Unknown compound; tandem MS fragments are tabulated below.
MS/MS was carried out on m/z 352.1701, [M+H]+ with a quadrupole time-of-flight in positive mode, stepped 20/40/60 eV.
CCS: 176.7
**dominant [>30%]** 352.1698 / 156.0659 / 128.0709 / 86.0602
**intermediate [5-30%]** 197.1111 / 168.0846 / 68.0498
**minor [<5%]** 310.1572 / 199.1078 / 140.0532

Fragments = 156.0659 C7H10NO3+; 128.0709 C6H10NO2+; 86.0602 C4H8NO+
Formula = C17H25N3O3S
Smiles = C1C(O)CN(C(C)=O)C1C(=O)N1CCCC(c2nc(CC)cs2)C1
